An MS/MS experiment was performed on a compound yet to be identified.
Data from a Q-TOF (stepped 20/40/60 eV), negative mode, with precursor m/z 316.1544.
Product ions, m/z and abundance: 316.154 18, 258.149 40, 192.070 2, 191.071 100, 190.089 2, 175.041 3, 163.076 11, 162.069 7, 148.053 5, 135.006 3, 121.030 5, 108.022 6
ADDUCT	[M-H]-
FORMULA	C18H23NO4
SMILES	CC1(C)CC(=O)Oc2ccc(OCC(=O)NC3CCCC3)cc21
NAME	N-cyclopentyl-2-[(4,4-dimethyl-2-oxo-3,4-dihydro-2H-1-benzopyran-6-yl)oxy]acetamide
